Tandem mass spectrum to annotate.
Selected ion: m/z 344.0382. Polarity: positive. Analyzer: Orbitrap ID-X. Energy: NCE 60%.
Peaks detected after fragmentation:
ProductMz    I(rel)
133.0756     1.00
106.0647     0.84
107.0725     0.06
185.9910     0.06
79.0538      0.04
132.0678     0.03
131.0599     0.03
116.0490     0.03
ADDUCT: [M+H]+
FORMULA: C16H14BrN3O
SMILES: Cc1cc(Br)ccc1NC(=O)Nc1c[nH]c2ccccc12
NAME: 1-(4-bromo-2-methylphenyl)-3-(1H-indol-3-yl)urea
